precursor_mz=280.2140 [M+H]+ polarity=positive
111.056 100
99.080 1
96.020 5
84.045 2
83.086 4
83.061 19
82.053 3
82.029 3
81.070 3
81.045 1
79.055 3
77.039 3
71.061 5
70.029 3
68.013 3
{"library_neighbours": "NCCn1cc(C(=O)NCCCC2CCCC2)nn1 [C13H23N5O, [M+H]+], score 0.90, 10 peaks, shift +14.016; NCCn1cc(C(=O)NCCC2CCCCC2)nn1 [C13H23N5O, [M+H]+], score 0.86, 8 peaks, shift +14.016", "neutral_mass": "279.2059", "candidate_formulas": "C11H26FN5O2 (-1.2 ppm), C14H25N5O (+2.9 ppm), C13H30ClN3O (-3.6 ppm); 6 CHNOPSFCl formulas within 10 ppm", "formula": "C14H25N5O", "fragments": "96.020 C3H2N3O+; 83.086 C6H11+; 82.029 C4H4NO+; 81.070 C6H9+; 68.013 C3H2NO+", "smiles": "NCCn1cc(C(=O)NCCCC2CCCCC2)nn1", "instrument": "Bruker timsTOF Pro 2", "collision_energy": "60 eV", "ccs": "179.1"}
